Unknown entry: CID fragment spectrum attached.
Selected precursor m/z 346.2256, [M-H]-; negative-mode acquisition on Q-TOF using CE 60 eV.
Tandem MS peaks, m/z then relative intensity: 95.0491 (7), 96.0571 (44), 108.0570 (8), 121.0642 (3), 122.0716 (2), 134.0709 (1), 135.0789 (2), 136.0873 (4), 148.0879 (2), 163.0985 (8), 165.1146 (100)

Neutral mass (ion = [M-H]-): 346.2256 + 1.0073 = 347.2329 Da.
Mass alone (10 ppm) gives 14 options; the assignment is C18H29N5O2, error +2.2 ppm, RDBE 7.
Diagnostic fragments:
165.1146 C8H13N4-, loss of C10H15NO2
163.0985 C8H11N4-, loss of C10H17NO2
136.0873 C7H10N3-, loss of C11H18N2O2
121.0642 C8H9O-, loss of C10H19N5O
108.0570 C5H6N3-, loss of C13H22N2O2
96.0571 C4H6N3-, loss of C14H22N2O2
95.0491 C6H7O-, loss of C12H21N5O
We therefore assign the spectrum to Cc1nc(C2CCCN(C(=O)CNC(=O)CCC3CCCC3)C2)n[nH]1, a compound of formula C18H29N5O2.
The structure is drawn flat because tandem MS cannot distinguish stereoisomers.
